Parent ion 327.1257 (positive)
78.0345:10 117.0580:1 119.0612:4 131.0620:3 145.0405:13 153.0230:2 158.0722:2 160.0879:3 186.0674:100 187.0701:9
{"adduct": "[M+H]+", "formula": "C17H15FN4O2", "name": "N-(5-fluoro-2-methoxyphenyl)-5-methyl-1-(pyridin-2-yl)-1H-pyrazole-4-carboxamide", "smiles": "COc1ccc(F)cc1NC(=O)c1cnn(-c2ccccn2)c1C", "instrument": "Bruker timsTOF Pro 2", "collision_energy": "40 eV", "ccs": "180.2"}
